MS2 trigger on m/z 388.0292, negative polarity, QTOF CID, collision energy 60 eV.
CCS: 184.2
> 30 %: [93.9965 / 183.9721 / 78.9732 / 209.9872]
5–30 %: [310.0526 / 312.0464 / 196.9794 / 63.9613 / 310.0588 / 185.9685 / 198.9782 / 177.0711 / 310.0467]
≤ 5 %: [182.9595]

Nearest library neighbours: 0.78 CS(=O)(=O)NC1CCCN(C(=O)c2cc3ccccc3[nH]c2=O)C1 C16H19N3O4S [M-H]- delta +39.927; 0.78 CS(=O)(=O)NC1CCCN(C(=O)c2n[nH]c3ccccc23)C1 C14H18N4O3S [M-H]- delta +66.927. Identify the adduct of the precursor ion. [M-H]-. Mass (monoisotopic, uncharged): 389.0368. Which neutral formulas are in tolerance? C15H17Cl2N3O3S (-0.7 ppm), C10H14ClF2N5O5S (-1.9 ppm), C13H12F5NO5S (+2.2 ppm), C13H15N3O7S2 (+3.4 ppm), C15H16ClNO7S (+7.4 ppm); 192 CHNOPSFCl formulas within 10 ppm. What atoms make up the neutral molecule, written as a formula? C15H17Cl2N3O3S. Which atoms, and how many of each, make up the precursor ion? C15H16Cl2N3O3S-. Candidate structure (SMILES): CS(=O)(=O)NC1CCN(C(=O)c2[nH]c3ccc(Cl)cc3c2Cl)CC1.
